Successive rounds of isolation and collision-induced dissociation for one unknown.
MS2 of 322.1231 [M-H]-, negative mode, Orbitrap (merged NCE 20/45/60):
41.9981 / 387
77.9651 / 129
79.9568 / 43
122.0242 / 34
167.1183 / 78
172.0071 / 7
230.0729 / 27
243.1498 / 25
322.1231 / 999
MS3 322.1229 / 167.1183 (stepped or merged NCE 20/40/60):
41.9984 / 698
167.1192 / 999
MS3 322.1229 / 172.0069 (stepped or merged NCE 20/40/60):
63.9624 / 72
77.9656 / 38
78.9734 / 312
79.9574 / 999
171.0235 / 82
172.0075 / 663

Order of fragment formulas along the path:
C15H20N3O3S-, minus C6H5NO2S gives C9H15N2O-
C15H20N3O3S-, minus C9H14N2 gives C6H6NO3S-
1. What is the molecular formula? C15H21N3O3S
2. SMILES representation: O=C(NS(=O)(=O)Cc1ccccn1)C1CC1C1CCNCC1
